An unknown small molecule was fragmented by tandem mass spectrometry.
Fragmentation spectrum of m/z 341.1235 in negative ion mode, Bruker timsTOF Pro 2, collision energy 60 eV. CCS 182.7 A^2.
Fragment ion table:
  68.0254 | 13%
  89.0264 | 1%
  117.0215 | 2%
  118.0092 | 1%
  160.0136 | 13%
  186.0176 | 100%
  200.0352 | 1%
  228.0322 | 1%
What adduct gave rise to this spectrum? [M-H]-
What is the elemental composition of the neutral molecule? C15H17F3N4O2
What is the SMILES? CC(C)Oc1ccc(CNC(=O)Cn2cncn2)c(C(F)(F)F)c1
Exam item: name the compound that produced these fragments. N-{[4-(propan-2-yloxy)-2-(trifluoromethyl)phenyl]methyl}-2-(1H-1,2,4-triazol-1-yl)acetamide
